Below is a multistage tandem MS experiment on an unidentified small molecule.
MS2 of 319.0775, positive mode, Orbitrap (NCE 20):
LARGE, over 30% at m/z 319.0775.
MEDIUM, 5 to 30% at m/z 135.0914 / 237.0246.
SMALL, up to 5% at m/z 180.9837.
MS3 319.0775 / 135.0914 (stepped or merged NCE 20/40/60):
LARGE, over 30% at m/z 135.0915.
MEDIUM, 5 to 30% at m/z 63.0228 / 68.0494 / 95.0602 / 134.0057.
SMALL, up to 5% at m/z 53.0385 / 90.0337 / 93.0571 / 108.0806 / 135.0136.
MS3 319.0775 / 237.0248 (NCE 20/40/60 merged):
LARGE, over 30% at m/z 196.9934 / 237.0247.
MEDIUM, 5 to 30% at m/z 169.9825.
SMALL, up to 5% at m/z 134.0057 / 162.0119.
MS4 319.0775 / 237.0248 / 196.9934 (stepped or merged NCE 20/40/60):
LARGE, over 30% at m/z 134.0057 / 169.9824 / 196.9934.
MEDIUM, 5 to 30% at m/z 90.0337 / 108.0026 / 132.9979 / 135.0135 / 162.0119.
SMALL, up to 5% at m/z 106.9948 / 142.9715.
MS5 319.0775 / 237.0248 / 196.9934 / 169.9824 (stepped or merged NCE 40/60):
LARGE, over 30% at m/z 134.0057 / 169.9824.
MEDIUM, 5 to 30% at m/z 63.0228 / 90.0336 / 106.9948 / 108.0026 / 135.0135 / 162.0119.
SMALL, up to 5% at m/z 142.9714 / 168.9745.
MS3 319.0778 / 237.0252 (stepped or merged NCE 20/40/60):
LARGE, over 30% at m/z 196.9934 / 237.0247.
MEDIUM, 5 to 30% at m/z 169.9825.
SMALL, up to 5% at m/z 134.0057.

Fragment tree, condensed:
C15H16ClN4S+, minus C7H5ClN2S gives C8H11N2+
C15H16ClN4S+, minus C4H6N2 gives C11H10ClN2S+, minus C3H4 gives C8H6ClN2S+, minus CHN gives C7H5ClNS+
ADDUCT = [M+H]+
FORMULA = C15H15ClN4S
SMILES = Cc1cnn(CC2CN(c3nc4c(Cl)cccc4s3)C2)c1
NAME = 4-chloro-2-{3-[(4-methyl-1H-pyrazol-1-yl)methyl]azetidin-1-yl}-1,3-benzothiazole
